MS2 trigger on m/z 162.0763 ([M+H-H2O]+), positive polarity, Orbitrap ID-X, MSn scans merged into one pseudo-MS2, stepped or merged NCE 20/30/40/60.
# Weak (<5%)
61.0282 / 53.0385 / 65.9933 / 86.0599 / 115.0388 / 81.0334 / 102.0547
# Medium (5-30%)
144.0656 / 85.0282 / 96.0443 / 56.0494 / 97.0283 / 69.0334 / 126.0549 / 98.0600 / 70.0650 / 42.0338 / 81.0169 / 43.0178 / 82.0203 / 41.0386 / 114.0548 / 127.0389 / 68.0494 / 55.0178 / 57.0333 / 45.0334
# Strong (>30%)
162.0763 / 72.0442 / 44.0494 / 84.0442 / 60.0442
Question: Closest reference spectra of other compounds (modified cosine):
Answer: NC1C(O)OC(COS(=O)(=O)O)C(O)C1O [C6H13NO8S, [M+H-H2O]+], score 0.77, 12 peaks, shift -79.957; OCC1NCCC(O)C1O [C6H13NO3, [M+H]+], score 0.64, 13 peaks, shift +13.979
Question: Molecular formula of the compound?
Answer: C6H13NO5
Question: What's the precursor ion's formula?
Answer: C6H12NO4+
Question: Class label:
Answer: Organic oxygen compounds > Organooxygen compounds > Carbohydrates and carbohydrate conjugates
Question: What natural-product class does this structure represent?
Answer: Carbohydrates; Aminosugars and aminoglycosides; Aminosugars
Question: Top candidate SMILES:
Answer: NC(C=O)C(O)C(O)C(O)CO
Question: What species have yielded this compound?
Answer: Escherichia coli
